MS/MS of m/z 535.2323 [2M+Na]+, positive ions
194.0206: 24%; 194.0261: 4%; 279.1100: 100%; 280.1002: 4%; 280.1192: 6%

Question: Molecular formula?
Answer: C15H16N2O2
Question: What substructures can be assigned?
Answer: amide, benzene ring, pyridine, piperidine
Question: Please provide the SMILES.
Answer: O=C(c1cccc2ccc(O)nc12)N1CCCCC1
Question: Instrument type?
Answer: Bruker timsTOF Pro 2
Question: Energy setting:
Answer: 60 eV
Question: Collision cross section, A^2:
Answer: 231.7
